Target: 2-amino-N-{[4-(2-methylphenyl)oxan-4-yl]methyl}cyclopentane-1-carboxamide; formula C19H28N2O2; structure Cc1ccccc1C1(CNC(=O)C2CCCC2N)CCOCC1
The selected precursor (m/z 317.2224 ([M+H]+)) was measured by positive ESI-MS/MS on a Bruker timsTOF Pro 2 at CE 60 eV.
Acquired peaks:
MAJOR (> 30 %): m/z 143.086	128.063	105.071
MODERATE (5–30 %): m/z 156.094	145.102	142.078	141.071	131.086	130.077	127.055	117.070	115.055	91.055	84.081	79.055	77.040
Collision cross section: 176.4
